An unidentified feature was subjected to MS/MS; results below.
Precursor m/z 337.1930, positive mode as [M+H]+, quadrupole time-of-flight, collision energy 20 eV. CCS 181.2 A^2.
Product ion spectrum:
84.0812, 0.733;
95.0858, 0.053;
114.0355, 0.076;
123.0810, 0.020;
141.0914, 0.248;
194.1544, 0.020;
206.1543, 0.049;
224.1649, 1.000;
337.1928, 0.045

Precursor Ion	C18H26FN2O3+
Formula	C18H25FN2O3
Rdbe	7
Groups	amide, pyridine, piperidine, aryl fluoride
Smiles	c1(F)cccnc1OC1CCN(C(=O)CCC2CCOCC2)CC1
Name	1-{4-[(3-fluoropyridin-2-yl)oxy]piperidin-1-yl}-3-(oxan-4-yl)propan-1-one
